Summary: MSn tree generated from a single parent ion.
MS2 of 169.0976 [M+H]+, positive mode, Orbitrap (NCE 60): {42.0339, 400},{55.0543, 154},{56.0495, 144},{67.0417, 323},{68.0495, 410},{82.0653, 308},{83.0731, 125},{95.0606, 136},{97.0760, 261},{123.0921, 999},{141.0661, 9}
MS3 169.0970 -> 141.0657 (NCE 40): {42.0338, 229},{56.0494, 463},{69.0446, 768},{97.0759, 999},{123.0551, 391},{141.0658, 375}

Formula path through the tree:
C8H13N2O2+ -(C2H4)-> C6H9N2O2+
FORMULA: C8H12N2O2
SMILES: Cc1n[nH]c(C)c1C(C)C(=O)O
NAME: 2-(3,5-dimethyl-1H-pyrazol-4-yl)propanoic acid
